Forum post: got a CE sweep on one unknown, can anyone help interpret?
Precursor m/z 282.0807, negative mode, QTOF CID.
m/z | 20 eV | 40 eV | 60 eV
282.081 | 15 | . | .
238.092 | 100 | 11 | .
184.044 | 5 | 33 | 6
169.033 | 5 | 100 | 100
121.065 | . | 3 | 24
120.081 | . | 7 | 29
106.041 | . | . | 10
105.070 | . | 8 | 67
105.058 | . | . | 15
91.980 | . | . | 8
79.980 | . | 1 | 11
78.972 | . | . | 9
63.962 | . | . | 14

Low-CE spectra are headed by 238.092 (C12H16NO2S-); high-CE spectra are headed by 169.033 (C8H9O2S-).
Adduct: [M-H]-
Fragments: 238.092 C12H16NO2S-, 184.044 C8H10NO2S-, 169.033 C8H9O2S-, 105.070 C8H9-, 79.980 H2NO2S-, 63.962 O2S-
Formula: C13H17NO4S
Smiles: CCc1cccc(S(=O)(=O)N2CCC(C(=O)O)C2)c1
Name: 1-(3-ethylbenzenesulfonyl)pyrrolidine-3-carboxylic acid
